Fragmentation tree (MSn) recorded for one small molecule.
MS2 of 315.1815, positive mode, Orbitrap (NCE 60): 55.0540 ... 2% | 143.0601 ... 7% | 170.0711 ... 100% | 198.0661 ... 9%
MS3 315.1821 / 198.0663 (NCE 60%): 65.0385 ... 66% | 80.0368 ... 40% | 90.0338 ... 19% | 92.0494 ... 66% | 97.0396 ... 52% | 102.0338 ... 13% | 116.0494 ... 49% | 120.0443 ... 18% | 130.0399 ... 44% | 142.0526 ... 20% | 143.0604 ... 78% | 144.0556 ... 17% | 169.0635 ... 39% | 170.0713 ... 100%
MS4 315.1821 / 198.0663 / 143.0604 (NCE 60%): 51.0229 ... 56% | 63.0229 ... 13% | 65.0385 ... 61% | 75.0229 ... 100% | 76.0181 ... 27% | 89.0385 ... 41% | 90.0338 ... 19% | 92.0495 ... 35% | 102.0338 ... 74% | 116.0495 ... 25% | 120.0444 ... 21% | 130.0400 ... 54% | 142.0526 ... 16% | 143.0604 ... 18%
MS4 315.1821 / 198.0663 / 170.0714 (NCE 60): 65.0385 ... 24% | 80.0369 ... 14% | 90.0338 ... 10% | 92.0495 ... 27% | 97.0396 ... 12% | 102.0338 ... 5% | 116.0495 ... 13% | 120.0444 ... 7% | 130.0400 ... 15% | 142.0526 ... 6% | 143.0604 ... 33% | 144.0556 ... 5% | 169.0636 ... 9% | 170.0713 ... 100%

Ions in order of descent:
C17H23N4O2+, minus C6H15NO gives C11H8N3O+, minus C2HNO gives C9H7N2+
C17H23N4O2+, minus C6H15NO gives C11H8N3O+, minus CO gives C10H8N3+
- Adduct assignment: [M+H]+
- Which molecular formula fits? C17H22N4O2
- Please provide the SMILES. c1(Nc2cccc(C(=O)NC(CO)C(C)CC)c2)ncccn1
